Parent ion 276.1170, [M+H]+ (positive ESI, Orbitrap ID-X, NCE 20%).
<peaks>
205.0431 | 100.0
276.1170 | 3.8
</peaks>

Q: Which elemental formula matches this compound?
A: C14H17N3OS
Q: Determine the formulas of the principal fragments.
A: 205.0431 C10H9N2OS+
Q: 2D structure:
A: CC1CN(C(=O)CSc2nc3ccccc3n2C)C1
